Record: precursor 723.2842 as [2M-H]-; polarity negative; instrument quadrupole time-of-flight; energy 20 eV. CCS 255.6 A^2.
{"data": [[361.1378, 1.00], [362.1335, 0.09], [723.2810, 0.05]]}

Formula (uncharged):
C16H21F3N2O4
